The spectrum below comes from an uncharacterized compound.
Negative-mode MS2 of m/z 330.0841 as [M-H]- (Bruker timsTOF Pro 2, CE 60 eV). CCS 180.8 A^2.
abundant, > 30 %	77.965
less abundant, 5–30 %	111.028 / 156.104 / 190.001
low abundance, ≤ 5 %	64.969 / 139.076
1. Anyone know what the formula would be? C14H21NO4S2
2. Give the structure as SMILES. Cc1cc(S(=O)(=O)NCC2CCC(C(=O)O)CC2)sc1C
